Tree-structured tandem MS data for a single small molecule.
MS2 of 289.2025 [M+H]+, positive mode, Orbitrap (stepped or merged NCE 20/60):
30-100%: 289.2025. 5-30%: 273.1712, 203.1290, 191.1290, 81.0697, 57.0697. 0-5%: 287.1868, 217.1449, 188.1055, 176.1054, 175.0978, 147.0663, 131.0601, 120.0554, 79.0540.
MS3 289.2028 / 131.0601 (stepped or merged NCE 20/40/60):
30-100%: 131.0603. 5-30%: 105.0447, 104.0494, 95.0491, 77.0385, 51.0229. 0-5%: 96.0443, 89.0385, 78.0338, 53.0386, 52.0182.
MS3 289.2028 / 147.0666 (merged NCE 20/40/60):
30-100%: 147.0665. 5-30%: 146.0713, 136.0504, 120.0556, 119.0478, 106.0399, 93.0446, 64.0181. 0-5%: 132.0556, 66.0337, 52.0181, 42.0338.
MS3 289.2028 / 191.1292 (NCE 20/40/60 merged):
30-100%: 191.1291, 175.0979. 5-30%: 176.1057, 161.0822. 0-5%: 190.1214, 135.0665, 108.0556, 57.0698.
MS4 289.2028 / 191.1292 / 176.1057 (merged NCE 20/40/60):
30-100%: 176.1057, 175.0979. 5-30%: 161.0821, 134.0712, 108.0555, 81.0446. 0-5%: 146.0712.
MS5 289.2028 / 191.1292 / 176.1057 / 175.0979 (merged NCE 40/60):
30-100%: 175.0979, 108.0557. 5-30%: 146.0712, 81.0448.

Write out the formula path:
C16H25N4O+, minus C9H18O gives C7H7N4+
C16H25N4O+, minus C6H10O gives C10H15N4+, minus CH3 gives C9H12N4+, minus H gives C9H11N4+
Which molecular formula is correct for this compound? C16H24N4O
Translate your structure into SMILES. CC(C)(C)c1cc2c(N3CCC(CO)CC3)nccn2n1
